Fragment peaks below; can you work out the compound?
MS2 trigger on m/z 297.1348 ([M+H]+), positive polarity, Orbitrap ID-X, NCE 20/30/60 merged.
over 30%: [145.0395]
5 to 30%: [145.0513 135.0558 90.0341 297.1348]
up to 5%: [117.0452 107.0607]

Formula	C16H16N4O2
Smiles	Cc1cc(C2CCCN2C(=O)c2ccc3[nH]ncc3c2)no1
